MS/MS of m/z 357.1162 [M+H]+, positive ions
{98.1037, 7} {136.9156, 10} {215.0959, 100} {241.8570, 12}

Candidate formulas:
C18H14F2N4O2 (+1.2 ppm), C11H21ClN4O7 (-2.7 ppm), C14H23Cl2FN2O3 (+5.5 ppm), C15H20F4O3S (+5.6 ppm), C8H17F5N6O2S (+9.9 ppm); 107 CHNOPSFCl formulas within 10 ppm
Formula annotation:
C18H14F2N4O2
Assigned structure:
c1(OC(F)F)cccc(NC(=O)c2cccc(Nc3cnccn3)c2)c1
Instrument:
Bruker timsTOF Pro 2
Which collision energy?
40 eV
CCS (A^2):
204.3
